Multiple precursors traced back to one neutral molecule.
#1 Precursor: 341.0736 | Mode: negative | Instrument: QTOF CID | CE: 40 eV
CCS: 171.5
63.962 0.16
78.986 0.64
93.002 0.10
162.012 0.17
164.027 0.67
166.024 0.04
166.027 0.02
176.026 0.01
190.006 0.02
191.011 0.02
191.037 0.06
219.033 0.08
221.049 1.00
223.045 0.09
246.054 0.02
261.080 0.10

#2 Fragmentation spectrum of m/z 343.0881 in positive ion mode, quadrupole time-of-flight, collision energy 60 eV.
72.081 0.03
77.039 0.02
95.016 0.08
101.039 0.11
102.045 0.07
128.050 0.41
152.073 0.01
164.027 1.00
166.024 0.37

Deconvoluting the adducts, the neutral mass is 342.0809 from 341.0736 as [M-H]-, 342.0808 from 343.0881 as [M+H]+.
Question: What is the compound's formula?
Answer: C15H19ClN2O3S
Question: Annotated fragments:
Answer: from the [M-H]- precursor, 221.049 C11H10ClN2O-; 164.027 C9H7ClN-; 162.012 C9H5ClN-; 78.986 CH3O2S-; 63.962 O2S-
Question: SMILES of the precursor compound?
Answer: CC(CS(C)(=O)=O)N(C)C(=O)Cc1c[nH]c2cc(Cl)ccc12
